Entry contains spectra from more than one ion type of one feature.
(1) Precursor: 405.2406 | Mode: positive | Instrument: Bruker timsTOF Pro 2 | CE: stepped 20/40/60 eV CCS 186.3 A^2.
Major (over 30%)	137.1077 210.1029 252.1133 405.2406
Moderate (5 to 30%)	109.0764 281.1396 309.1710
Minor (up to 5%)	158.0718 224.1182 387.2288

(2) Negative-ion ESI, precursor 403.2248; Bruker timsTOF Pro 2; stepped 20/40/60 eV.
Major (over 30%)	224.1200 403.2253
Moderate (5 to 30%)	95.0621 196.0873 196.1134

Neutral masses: 404.2333 from 405.2406 as [M+H]+, 404.2321 from 403.2248 as [M-H]-.
{"formula": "C23H28N6O", "fragments": "from the [M-H]- precursor, 224.1200 C14H14N3-, 196.0873 C12H10N3-, 95.0621 C5H7N2-", "smiles": "n1c2ccccc2c2nc(C)c(CCC(=O)NCCCn3nc(C)cc3C)c(C)n12", "name": "N-[3-(3,5-dimethyl-1H-pyrazol-1-yl)propyl]-3-{2,4-dimethylpyrimido[1,2-b]indazol-3-yl}propanamide"}
